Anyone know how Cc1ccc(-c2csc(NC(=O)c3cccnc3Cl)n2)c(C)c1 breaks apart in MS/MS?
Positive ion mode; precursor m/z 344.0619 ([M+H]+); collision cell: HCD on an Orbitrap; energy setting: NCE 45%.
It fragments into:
Tall (above 30% of base peak): 139.989 [C6H3ClNO+]
Medium (5-30%): 130.077,326.052 [C17H13ClN3S+]
Short (below 5%): 130.005,206.063,308.085 [C17H14N3OS+],344.061 [C17H15ClN3OS+]
